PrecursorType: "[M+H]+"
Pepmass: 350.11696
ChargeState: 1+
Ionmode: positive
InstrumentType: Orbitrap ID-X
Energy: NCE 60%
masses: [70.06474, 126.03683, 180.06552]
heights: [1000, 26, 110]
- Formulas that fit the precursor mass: C16H19N3O4S (+0.2 ppm), C14H21F2N3OS2 (+0.8 ppm), C16H16F5NO2 (-1.2 ppm), C14H24NO5PS (-4.6 ppm); 45 CHNOPSFCl formulas within 5 ppm
- Suggest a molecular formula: C16H19N3O4S
- Annotate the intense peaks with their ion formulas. 180.06552 C9H10NO3+; 70.06474 C4H8N+
- Diagnostic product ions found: 70.06474 = pyrrolinium (proline/pyrrolidine immonium)
- Anyone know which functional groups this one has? methoxy; urea; benzene ring; pyrrolidine; thiazole
- Enter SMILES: COc1cc(NC(=O)N2CCC(Oc3nccs3)C2)cc(OC)c1
- Compound: N-(3,5-dimethoxyphenyl)-3-(1,3-thiazol-2-yloxy)pyrrolidine-1-carboxamide
